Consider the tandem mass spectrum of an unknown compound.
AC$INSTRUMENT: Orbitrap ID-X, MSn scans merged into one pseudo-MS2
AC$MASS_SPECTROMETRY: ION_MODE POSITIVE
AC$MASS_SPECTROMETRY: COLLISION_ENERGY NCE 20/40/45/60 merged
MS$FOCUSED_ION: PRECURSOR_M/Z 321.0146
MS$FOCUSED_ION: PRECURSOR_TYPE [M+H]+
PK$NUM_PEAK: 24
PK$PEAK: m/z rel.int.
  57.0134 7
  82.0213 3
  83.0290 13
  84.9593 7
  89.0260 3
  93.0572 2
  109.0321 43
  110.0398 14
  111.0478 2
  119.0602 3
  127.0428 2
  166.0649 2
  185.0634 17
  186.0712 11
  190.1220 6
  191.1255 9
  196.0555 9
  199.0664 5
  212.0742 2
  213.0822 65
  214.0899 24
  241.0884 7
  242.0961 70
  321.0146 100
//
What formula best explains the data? C13H10BrFN4. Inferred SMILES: Cc1cc2nn(-c3ccc(F)cc3)nc2c(Br)c1N.
